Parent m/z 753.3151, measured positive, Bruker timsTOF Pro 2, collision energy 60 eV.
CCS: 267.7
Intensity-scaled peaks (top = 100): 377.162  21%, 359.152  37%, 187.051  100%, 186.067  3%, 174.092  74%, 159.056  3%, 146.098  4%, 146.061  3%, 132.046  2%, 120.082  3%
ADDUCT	[2M+H]+
FORMULA	C21H20N4O3
PRECURSOR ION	C42H41N8O6+
FRAGMENTS	377.162 C21H21N4O3+, 359.152 C21H19N4O2+, 187.051 C10H7N2O2+, 186.067 C10H8N3O+, 174.092 C11H12NO+, 146.098 C10H12N+, 120.082 C8H10N+
SMILES	c1cc(N2CCC(NC(=O)c3cccc(-c4nnc(C)o4)c3)C2=O)ccc1C
